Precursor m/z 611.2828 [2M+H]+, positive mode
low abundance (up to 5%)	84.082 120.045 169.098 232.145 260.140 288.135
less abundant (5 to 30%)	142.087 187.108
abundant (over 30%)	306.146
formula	C15H19N3O4
fragments	306.146 C15H20N3O4+, 232.145 C13H18N3O+, 187.108 C8H15N2O3+, 142.087 C7H12NO2+, 120.045 C7H6NO+
rdbe	8
name	2-{2-oxo-3-[2-(pyridin-3-yl)acetamido]azepan-1-yl}acetic acid
smiles	c1ccc(CC(=O)NC2CCCCN(CC(=O)O)C2=O)cn1
instrument	Bruker timsTOF Pro 2
collision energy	20/40/60 eV combined
ccs	227.8
